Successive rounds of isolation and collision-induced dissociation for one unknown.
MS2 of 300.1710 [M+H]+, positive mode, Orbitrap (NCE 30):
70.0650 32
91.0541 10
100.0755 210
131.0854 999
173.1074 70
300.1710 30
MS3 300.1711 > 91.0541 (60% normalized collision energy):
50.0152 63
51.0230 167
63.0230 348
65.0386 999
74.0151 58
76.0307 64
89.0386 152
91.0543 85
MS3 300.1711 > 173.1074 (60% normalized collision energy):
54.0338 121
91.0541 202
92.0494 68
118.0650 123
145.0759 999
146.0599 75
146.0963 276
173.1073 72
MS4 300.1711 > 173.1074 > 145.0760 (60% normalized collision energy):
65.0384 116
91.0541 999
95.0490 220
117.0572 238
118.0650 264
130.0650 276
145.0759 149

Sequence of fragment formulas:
C17H22N3O2+ -(C10H15N3O2)-> C7H7+
C17H22N3O2+ -(C6H9NO2)-> C11H13N2+ -(C2H4)-> C9H9N2+
formula	C17H21N3O2
smiles	CN1CCOC(c2nc(Cc3ccc4c(c3)CCC4)no2)C1
